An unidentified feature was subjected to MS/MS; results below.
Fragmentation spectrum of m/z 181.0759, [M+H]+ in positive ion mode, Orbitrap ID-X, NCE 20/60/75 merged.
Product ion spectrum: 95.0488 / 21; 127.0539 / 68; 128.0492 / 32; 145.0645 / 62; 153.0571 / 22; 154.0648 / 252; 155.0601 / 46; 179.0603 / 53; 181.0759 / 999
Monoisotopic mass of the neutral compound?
180.0687
From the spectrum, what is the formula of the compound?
C12H8N2
Equivalents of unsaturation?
10
Proposed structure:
c1cnc2c(c1)ccc1cccnc12
Q: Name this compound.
1,10-phenanthroline
